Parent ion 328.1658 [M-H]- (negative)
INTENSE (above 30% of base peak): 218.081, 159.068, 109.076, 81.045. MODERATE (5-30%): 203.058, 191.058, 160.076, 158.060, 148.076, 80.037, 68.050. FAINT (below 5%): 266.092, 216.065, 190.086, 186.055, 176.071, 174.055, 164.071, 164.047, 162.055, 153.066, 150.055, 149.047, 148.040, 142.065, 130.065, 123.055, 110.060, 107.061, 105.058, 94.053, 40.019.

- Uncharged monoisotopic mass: 329.1739
- State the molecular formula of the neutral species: C18H23N3O3
- Assigned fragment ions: 218.081 C12H12NO3-, 159.068 C10H9NO-, 81.045 C4H5N2-
- Suggested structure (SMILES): CCn1cc(C2C(C(=O)OC)=C(C)NC3=C2C(=O)CCC3)c(C)n1
- MS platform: Orbitrap ID-X
- Energy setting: 60% (normalized)
